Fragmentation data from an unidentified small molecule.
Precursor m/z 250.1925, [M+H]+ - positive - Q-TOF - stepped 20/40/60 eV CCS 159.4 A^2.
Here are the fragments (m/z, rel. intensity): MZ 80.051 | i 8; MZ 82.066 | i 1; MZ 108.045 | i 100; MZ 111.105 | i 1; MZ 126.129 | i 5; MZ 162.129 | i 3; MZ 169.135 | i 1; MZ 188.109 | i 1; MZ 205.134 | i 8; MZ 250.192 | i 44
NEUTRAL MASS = 249.1841
PRECURSOR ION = C14H24N3O+
FRAGMENTS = 205.134 C12H17N2O+; 108.045 C6H6NO+; 80.051 C5H6N+
NEUTRAL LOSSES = C2H7N (dimethylamine or ethylamine) to 205.134
FORMULA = C14H23N3O
RDBE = 5
GROUPS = amide; tertiary amine
SMILES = CN(C)C1CC(NC(=O)c2cccn2C)C1(C)C
